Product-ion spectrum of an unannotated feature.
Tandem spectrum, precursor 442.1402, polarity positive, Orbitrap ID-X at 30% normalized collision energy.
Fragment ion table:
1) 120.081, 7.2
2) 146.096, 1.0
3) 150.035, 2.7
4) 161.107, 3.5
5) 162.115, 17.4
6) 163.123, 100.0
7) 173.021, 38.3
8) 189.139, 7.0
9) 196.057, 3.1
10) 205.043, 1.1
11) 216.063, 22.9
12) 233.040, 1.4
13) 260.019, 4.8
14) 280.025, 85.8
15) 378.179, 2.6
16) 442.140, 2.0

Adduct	[M+H]+
Formula	C20H22F3N3O3S
Groups	amide, aniline nitrogen, sulfonamide, benzene ring, piperazine, trifluoromethyl
Smiles	O=C(NCCS(=O)(=O)N1CCN(c2ccccc2)CC1)c1ccccc1C(F)(F)F
